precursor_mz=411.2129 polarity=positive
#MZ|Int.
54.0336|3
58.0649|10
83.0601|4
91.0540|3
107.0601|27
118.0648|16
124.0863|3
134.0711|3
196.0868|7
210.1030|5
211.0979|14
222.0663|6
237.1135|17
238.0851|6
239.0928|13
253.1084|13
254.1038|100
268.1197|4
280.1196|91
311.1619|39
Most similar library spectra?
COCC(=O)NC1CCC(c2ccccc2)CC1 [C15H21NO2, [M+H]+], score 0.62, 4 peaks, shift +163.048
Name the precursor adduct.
[M+H]+
Which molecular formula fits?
C21H26N6O3
Neutral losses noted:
C5H8O2 (a Boc group, as isobutene + CO2) to 311.1619
Which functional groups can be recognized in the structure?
amide, carbamate, benzene ring, imidazole
Annotation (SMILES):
CN(CCNc1ccc2ncc(-c3ccc(C(N)=O)cc3)n2n1)C(=O)OC(C)(C)C
Instrument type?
Orbitrap ID-X
Collision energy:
60% (normalized)
